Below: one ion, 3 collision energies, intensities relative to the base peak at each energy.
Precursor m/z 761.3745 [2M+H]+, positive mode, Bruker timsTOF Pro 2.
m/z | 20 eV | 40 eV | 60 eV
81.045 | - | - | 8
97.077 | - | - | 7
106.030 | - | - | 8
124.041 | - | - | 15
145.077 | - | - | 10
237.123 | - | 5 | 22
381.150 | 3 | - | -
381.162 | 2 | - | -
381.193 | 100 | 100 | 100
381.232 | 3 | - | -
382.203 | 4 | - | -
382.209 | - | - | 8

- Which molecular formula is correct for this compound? C21H24N4O3
- Proposed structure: O=C(CCc1ccon1)NC1CC(Cn2ccnc2-c2ccccc2)CC1O
